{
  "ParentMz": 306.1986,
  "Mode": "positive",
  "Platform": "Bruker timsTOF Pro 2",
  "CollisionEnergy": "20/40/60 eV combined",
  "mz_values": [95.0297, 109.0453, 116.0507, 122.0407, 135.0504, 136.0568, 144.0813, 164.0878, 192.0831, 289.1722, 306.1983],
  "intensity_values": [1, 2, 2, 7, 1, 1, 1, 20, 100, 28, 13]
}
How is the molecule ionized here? [M+H]+
Losses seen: H3N (ammonia) to 289.1722
From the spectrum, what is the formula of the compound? C17H24FN3O
Can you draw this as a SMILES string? N1(c2ccc(C(=O)NC3CCCC3CN)cc2F)CCCC1
